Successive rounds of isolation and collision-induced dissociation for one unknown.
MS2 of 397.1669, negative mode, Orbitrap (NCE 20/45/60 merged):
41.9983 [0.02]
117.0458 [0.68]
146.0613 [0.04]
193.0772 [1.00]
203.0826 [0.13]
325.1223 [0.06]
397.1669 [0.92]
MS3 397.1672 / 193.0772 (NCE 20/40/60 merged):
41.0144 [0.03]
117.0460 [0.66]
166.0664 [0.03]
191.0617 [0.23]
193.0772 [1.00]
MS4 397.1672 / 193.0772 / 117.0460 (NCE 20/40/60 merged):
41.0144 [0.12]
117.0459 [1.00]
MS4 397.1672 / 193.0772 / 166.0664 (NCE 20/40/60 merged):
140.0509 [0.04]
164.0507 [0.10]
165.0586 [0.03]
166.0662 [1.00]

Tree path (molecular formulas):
C24H21N4O2-, minus C11H12N2O2 gives C13H9N2-, minus C6H4 gives C7H5N2-
C24H21N4O2-, minus C11H12N2O2 gives C13H9N2-, minus CHN gives C12H8N-
1. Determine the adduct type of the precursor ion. [M-H]-
2. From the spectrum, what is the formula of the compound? C24H22N4O2
3. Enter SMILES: CN(C)C(=O)Cc1ccc(NC(=O)c2ccc(-n3cnc4ccccc43)cc2)cc1
